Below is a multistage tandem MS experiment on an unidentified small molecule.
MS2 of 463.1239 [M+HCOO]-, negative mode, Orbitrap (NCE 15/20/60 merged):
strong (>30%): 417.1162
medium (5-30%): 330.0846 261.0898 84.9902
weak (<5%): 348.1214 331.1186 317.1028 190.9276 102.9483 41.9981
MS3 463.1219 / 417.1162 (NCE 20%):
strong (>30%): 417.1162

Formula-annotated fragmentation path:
C21H18F3N4O5-, minus CH2O2 gives C20H16F3N4O3-
{"formula": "C20H17F3N4O3", "class": "Organoheterocyclic compounds > Diazines > Pyrimidines and pyrimidine derivatives", "smiles": "O=C(NCCO)c1cccc(-c2cc(Nc3ccc(OC(F)(F)F)cc3)ncn2)c1", "name": "GNF-5"}
